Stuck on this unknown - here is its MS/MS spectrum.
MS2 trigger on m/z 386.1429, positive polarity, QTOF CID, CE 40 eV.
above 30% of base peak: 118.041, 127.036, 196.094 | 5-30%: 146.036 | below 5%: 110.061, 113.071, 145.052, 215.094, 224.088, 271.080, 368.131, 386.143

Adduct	[M+H]+
Neutral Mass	385.1350
Precursor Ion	C19H18F2N5O2+
Fragments	224.088 C12H12F2NO+, 196.094 C11H12F2N+, 127.036 C7H5F2+
Formula	C19H17F2N5O2
Rdbe	13
Groups	amide, lactam, benzene ring, pyridine, imidazole, aryl fluoride
Smiles	O=C(NC1CCCN(Cc2ccc(F)cc2F)C1=O)c1ccc2nc[nH]c2n1
